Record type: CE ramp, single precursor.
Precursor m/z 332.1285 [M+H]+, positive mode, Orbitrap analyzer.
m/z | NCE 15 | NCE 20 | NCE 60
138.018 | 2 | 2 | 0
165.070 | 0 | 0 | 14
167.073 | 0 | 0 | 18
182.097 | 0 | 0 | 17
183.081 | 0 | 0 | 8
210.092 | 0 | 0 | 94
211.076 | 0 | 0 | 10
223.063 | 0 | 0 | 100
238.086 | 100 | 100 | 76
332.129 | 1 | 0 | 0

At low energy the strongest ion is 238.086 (C15H12NO2+), but at high energy 223.063 (C14H9NO2+) outgrows it.
Which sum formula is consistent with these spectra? C21H17NO3
Q: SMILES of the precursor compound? Cc1cccc2c1NC(=O)C2(c1ccc(O)cc1)c1ccc(O)cc1
Can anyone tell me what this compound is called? BHPI
